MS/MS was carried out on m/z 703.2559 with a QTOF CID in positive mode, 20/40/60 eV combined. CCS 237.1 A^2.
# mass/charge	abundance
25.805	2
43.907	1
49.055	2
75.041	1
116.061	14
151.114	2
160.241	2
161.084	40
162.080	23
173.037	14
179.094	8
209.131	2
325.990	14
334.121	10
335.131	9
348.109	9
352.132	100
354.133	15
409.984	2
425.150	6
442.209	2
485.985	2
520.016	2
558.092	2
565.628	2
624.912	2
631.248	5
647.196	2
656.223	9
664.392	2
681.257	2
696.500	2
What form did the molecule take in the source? [2M+H]+
MolecularFormula: C16H21N3O4S
Major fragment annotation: 173.037 C6H9N2O2S+, 116.061 C9H8+
Annotation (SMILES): O=C(O)CCc1cccc(N(C)S(=O)(=O)c2cnn(C(C)C)c2)c1
